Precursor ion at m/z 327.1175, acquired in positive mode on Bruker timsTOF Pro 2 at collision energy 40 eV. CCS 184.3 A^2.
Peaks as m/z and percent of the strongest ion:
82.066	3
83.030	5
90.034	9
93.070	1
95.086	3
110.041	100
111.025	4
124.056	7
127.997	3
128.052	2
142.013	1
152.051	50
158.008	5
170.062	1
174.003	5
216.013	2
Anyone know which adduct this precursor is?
[M+H]+
Proposed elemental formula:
C15H19FN2O3S
Proposed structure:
CC(=O)Nc1cc(S(=O)(=O)NC2CC2C2CCC2)ccc1F
